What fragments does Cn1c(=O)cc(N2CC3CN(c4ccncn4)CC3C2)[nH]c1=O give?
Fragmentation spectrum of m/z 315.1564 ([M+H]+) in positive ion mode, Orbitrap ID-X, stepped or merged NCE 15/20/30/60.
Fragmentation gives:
315.1570(100) [C15H19N6O2+] 284.1148(21) [C14H14N5O2+] 271.1671(16) [C14H19N6+] 258.1352(8) 241.1086(3) 191.1291(19) [C10H15N4+] 160.0868(5) [C9H10N3+] 146.0712(5) [C8H8N3+] 122.0711(7) [C6H8N3+] 81.0445(6) [C4H5N2+] 70.0650(8) [C4H8N+] 44.0495(7) [C2H6N+]
